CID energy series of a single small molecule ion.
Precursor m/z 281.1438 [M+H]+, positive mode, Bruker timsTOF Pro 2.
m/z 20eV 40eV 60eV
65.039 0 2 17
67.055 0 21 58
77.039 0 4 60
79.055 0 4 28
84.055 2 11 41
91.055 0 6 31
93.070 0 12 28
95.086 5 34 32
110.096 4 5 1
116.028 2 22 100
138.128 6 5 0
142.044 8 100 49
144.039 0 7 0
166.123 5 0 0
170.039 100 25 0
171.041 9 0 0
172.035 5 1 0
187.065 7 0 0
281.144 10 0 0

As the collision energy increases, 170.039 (C6H8N3OS+) gives way to 116.028 (C3H6N3S+) as the dominant ion.
{"formula": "C13H20N4OS", "smiles": "Cn1cnnc1SC(C)C(=O)NCC1(C2CC2)CC1"}
